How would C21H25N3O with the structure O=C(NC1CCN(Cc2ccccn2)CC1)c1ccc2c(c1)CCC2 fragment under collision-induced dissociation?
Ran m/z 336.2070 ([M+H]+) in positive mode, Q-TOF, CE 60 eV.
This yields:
# Big peaks
92.0499 [C6H6N+] 115.0547 [C9H7+] 117.0703 [C9H9+] 145.0653 [C10H9O+]
# Mid-size peaks
68.0502 [C4H6N+] 91.0547 [C7H7+] 93.0574 [C6H7N+] 121.0762 [C7H9N2+]
CCS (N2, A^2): 188.8
